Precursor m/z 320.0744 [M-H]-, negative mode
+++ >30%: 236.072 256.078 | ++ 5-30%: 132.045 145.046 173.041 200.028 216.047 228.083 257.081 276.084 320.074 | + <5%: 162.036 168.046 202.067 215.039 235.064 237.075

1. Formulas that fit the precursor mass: C16H13F2NO4 (+1.3 ppm), C9H21FNO6PS (+1.7 ppm), C9H18F3N3O2S2 (+7.5 ppm); 70 CHNOPSFCl formulas within 10 ppm
2. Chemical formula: C16H13F2NO4
3. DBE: 10
4. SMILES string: O=C(O)c1coc(C(=O)N(Cc2c(F)cccc2F)C2CC2)c1
5. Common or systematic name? 5-{cyclopropyl[(2,6-difluorophenyl)methyl]carbamoyl}furan-3-carboxylic acid
6. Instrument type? Bruker timsTOF Pro 2
7. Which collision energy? 20 eV
8. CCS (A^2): 180.1
